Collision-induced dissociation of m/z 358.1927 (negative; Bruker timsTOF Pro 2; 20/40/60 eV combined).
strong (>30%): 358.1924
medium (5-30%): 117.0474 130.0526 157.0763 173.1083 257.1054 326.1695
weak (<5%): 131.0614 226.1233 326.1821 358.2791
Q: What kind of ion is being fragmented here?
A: [M-H]-
Q: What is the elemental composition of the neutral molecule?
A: C23H25N3O
Q: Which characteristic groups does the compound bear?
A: methoxy, secondary amine, benzene ring, imidazole
Q: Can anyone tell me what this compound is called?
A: [1-(1H-1,3-benzodiazol-2-yl)-2-methylpropyl][(2-methoxynaphthalen-1-yl)methyl]amine
Q: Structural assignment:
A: COc1ccc2ccccc2c1CNC(c1nc2ccccc2[nH]1)C(C)C
